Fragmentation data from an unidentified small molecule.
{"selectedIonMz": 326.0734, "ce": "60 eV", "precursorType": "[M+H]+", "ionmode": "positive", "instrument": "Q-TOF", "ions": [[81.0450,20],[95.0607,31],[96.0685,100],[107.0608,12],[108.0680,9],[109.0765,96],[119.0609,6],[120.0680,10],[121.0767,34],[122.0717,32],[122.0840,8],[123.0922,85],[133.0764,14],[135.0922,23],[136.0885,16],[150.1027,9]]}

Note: [M+H]+ assumed; M = 326.0734 - 1.0073 = 325.0661 Da.
Formula: C14H16ClN3O2S, +2.9 ppm, RDBE 8 (one of 82 candidates at 10 ppm).
Fragment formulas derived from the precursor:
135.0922 C8H11N2+, loss of C6H6ClNO2S
123.0922 C7H11N2+, loss of C7H6ClNO2S
122.0717 C6H8N3+, loss of C8H9ClO2S
121.0767 C7H9N2+, loss of C7H8ClNO2S
109.0765 C6H9N2+, loss of C8H8ClNO2S
96.0685 C5H8N2+, loss of C9H9ClNO2S
95.0607 C5H7N2+, loss of C9H10ClNO2S
The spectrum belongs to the C14H16ClN3O2S compound C1CC(NS(=O)(=O)c2ccccc2Cl)Cn2cc(C)nc21.
